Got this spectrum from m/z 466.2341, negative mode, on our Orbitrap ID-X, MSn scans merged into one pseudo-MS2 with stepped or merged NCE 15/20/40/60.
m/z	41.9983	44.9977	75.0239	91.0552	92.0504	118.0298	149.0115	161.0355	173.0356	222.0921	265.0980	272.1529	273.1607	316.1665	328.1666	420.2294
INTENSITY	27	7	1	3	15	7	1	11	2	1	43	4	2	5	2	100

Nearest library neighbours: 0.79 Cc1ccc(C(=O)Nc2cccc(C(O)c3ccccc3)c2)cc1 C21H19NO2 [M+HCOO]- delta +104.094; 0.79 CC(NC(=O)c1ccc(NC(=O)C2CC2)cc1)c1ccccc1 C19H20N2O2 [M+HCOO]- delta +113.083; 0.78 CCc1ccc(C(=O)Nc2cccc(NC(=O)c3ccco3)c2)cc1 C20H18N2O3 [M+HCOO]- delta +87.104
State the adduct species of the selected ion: [M+HCOO]-
So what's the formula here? C25H31N3O3
Neutral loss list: CH2O2 (formic acid from the adduct) to 420.2294
How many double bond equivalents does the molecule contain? 12
Q: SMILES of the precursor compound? O=C(NCCc1ccccc1)c1ccc(NC(=O)N2CCC(C3CCOCC3)C2)cc1
